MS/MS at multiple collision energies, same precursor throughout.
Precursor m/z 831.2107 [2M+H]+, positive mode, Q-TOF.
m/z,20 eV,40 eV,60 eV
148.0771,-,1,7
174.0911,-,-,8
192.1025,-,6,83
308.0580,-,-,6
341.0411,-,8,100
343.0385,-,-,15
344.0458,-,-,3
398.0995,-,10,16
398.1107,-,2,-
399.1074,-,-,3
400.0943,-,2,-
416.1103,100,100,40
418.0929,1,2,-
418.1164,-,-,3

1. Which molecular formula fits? C20H21N3O3S2
2. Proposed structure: O=C(NCCCO)c1ccc(CSc2nc3sc4c(c3c(=O)[nH]2)CCC4)cc1
